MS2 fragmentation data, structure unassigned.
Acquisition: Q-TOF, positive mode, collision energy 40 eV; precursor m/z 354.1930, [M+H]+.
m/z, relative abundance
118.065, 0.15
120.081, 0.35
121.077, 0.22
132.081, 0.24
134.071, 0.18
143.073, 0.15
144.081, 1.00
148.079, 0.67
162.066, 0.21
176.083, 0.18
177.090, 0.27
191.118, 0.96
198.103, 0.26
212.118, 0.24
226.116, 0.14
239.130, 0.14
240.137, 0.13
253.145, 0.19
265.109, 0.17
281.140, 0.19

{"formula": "C19H23N5O2", "smiles": "Cc1ccc(C(=O)N(C)C)cc1NCc1cc(-c2cnn(C)c2C)no1"}
